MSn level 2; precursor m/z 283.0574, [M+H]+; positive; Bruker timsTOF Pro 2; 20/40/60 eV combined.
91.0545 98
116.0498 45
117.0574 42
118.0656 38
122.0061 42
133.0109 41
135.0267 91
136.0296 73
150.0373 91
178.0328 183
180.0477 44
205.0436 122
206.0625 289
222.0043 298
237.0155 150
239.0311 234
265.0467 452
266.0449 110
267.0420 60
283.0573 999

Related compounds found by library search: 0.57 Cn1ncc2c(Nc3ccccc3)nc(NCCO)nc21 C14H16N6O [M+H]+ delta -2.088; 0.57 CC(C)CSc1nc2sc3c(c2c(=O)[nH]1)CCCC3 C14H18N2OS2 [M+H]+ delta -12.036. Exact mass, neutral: 282.0497. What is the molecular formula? C12H14N2O2S2. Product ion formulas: 265.0467 C12H13N2OS2+, 239.0311 C10H11N2OS2+, 222.0043 C10H8NOS2+. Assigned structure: O=c1[nH]c(SCCO)nc2sc3c(c12)CCCC3. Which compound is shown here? 5-[(2-hydroxyethyl)sulfanyl]-8-thia-4,6-diazatricyclo[7.4.0.0,2,7]trideca-1(9),2(7),5-trien-3-one.
